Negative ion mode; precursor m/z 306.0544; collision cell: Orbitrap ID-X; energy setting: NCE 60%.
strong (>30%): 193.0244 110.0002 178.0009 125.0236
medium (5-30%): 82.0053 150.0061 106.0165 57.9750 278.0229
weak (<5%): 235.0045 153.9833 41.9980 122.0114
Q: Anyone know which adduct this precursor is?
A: [M-H]-
Q: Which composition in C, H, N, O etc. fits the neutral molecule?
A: C13H13N3O4S
Q: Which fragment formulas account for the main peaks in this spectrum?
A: 278.0229 C11H8N3O4S-; 235.0045 C9H5N3O3S-; 125.0236 C6H5O3-
Q: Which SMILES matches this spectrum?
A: o1cc(OC)c(=O)cc1C(=O)Nc1nnc(C2CCC2)s1
